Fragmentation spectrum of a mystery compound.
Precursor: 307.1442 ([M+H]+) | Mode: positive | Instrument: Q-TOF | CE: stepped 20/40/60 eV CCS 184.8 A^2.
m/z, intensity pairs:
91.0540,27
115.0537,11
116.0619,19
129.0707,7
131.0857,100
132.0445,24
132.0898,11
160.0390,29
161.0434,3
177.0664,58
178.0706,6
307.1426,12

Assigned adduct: [M+H]+. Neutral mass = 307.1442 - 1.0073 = 306.1369 Da.
Neutral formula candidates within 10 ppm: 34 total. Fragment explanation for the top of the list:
C19H18N2O2 +0.3 ppm, 97%
C12H18N8S -1.9 ppm, 88%
C14H19ClN6 +3.1 ppm, 94%
C16H19FN2O3 -3.4 ppm, 97%
Fragment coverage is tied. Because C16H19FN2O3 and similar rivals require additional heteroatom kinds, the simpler C19H18N2O2 is chosen (+0.3 ppm; RDBE 12).
Assigned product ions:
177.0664 C9H9N2O2+, loss of C10H10
160.0390 C9H6NO2+, loss of C10H13N
132.0445 C8H6NO+, loss of C11H13NO
131.0857 C10H11+, loss of C9H8N2O2
129.0707 C10H9+, loss of C9H10N2O2
116.0619 C9H8+, loss of C10H11N2O2
115.0537 C9H7+, loss of C10H12N2O2
91.0540 C7H7+, loss of C12H12N2O2; benzyl/tropylium
Spectrum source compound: Cc1ccc2c(c1)CCC2NC(=O)c1cccc2c1CNC2=O, C19H18N2O2.
